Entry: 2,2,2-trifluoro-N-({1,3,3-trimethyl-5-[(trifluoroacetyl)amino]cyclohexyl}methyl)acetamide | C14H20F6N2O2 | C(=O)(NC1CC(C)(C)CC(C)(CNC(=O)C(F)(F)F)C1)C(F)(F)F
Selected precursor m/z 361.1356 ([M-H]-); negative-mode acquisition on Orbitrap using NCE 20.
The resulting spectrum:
41.9981 -- 14 CNO-; 68.9952 -- 12 CF3-; 291.1311 -- 100 C11H17F6N2-; 361.1336 -- 79
